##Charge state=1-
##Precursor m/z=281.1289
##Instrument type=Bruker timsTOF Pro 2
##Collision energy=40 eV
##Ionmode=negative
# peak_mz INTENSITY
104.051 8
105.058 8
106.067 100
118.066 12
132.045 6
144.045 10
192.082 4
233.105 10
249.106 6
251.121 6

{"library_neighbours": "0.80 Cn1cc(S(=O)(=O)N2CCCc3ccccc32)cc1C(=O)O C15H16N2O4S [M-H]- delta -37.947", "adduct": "[M-H]-", "neutral_mass": "282.1368", "candidate_formulas": "C17H18N2O2 (-2.3 ppm), C10H15FN8O (+3.2 ppm), C12H21F3N2S (-5.6 ppm), C16H23ClO2 (-8.8 ppm); 22 CHNOPSFCl formulas within 10 ppm", "formula": "C17H18N2O2", "fragments": "251.121 C16H15N2O-; 249.106 C16H13N2O-; 144.045 C9H6NO-; 132.045 C8H6NO-; 118.066 C8H8N-; 106.067 C7H8N-; 105.058 C7H7N-; 104.051 C7H6N-", "neutral_losses": "CH2O (formaldehyde) to 251.121", "smiles": "O=C(NC1(c2ccccc2)COC1)c1[nH]ccc1C1CC1"}
